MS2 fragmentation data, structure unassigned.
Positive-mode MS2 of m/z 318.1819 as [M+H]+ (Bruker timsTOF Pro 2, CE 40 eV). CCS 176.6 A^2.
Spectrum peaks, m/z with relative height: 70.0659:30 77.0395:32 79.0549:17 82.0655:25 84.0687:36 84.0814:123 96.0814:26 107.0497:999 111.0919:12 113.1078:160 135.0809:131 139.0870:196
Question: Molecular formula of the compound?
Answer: C17H23N3O3
Question: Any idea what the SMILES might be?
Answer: CC(Cc1ccc(O)cc1)NC(=O)N1CCN(C2CC2)C(=O)C1
